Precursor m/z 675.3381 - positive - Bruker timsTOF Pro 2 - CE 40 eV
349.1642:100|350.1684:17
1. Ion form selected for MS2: [2M+Na]+
2. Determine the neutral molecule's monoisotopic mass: 326.1743
3. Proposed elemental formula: C18H22N4O2
